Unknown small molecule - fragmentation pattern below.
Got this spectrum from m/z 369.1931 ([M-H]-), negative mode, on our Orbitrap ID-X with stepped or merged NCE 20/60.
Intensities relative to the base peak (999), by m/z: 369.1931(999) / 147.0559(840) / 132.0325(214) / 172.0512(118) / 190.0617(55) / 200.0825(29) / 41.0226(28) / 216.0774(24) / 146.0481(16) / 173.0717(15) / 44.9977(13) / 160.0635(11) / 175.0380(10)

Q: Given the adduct [M-H]-, what is the neutral mass? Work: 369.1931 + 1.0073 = 370.2004 Da.
The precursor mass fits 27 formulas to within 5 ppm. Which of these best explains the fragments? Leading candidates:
C20H26N4O3 -0.3 ppm, 98%
C15H27ClN8O +2.0 ppm, 86%
C13H26N10OS -2.2 ppm, 92%
C14H27N8O2P +2.5 ppm, 98%
C13H23FN10O2 +3.9 ppm, 98%
Coverage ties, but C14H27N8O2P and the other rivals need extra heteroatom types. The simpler C20H26N4O3 is right (-0.3 ppm; RDBE 10).
Fragment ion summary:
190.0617 C9H8N3O2-, loss of C11H17NO
172.0512 C9H6N3O-, loss of C11H19NO2
147.0559 C8H7N2O-, loss of C12H18N2O2
132.0325 C7H4N2O-, loss of C13H21N2O2
Structure: Cn1c(=O)[nH]c2ccc(C(=O)NC3CCN(C(=O)C4CCCCC4)C3)cc21 (C20H26N4O3).
Isomeric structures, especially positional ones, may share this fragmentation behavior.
